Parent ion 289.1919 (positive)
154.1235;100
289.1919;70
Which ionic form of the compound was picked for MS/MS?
[M+H]+
Neutral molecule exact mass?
288.1838
Candidate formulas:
C17H24N2O2 (+2.9 ppm), C12H24F4N2O (+7.5 ppm), C10H21FN8O (+8.3 ppm), C14H28N2O2S (-8.8 ppm); 11 CHNOPSFCl formulas within 10 ppm
Which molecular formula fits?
C17H24N2O2
Exercise: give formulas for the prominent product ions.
154.1235 C9H16NO+
Best-matching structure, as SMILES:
Cc1ccc(NC(=O)CN2CCC3(CCOCC3)C2)cc1
What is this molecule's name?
N-(4-methylphenyl)-2-{8-oxa-2-azaspiro[4.5]decan-2-yl}acetamide
MS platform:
Bruker timsTOF Pro 2
Energy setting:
20 eV
Collision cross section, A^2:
175.9
